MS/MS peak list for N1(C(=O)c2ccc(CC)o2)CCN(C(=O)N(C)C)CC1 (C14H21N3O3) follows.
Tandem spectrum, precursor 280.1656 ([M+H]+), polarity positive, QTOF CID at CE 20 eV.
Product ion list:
strong (>30%): 123.045 72.045 184.109
medium (5-30%): 235.108 280.166 139.051
weak (<5%): 113.071 168.103
CCS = 161.2
